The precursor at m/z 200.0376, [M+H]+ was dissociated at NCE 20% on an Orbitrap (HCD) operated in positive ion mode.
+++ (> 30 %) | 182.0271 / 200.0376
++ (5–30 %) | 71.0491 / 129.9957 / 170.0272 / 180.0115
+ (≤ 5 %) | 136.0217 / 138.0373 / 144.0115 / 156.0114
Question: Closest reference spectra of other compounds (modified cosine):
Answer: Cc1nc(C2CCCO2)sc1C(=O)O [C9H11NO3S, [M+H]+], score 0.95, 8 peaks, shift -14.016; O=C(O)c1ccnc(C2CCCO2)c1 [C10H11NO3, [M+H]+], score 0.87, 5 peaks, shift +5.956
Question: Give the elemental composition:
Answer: C8H9NO3S
Question: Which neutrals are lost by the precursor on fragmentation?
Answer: H2O (water) to 182.0271, CH2O (formaldehyde) to 170.0272
Question: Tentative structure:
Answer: O=C(O)c1cnc(C2CCCO2)s1
